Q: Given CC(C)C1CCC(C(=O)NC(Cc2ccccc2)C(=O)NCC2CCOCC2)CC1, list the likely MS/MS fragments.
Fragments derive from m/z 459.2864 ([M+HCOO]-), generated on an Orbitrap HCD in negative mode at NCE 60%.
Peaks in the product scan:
> 30 %: 44.9976; 146.0600 [C9H8NO-]; 168.1380 [C10H18NO-]; 244.1324 [C15H18NO2-] | 5–30 %: 41.9980 [CNO-]; 131.0492 [C9H7O-]
